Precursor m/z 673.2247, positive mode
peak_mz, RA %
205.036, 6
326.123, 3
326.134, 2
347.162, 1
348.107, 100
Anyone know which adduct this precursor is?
[2M+Na]+
MONOISOTOPIC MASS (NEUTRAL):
325.1175
Which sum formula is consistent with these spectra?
C16H15N5O3
Index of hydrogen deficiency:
12
Notes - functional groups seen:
amide, benzene ring, pyrimidine
Structure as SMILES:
Cc1cccc(NC(=O)Cn2c(-c3ncccn3)noc2=O)c1C
Which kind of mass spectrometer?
Bruker timsTOF Pro 2
Energy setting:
40 eV
Collision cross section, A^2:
243.9
